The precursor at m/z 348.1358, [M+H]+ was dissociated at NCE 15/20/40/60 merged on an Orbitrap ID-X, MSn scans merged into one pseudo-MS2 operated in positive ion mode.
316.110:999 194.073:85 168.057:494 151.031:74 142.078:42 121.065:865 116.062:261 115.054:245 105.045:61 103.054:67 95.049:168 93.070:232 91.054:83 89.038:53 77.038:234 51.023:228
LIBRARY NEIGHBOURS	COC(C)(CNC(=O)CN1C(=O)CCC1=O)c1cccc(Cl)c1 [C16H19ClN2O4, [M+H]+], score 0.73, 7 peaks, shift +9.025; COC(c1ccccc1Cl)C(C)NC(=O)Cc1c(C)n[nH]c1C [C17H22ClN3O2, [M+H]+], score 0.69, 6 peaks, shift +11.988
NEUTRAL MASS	347.1288
CANDIDATE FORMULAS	C10H18FN9O2S (-0.9 ppm), C19H22ClNO3 (-0.9 ppm), C13H17N9OS (+2.4 ppm), C18H14FN7 (-2.7 ppm); 36 CHNOPSFCl formulas within 5 ppm
FORMULA	C19H22ClNO3
FRAGMENTS	316.110 C18H19ClNO2+; 168.057 C9H11ClN+; 121.065 C8H9O+; 116.062 C9H8+; 115.054 C9H7+; 93.070 C7H9+; 77.038 C6H5+; 51.023 C4H3+
